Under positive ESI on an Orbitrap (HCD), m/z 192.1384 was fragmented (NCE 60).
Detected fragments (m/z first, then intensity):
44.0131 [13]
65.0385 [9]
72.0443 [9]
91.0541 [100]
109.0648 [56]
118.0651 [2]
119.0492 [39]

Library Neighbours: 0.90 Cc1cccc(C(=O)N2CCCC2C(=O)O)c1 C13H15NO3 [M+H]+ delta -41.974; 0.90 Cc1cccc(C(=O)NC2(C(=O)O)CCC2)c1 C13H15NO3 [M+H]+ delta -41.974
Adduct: [M+H]+
Neutral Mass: 191.1310
Formula: C12H17NO
Precursor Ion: C12H18NO+
Smiles: CCN(CC)C(=O)c1cccc(C)c1
Name: Diethyltoluamide
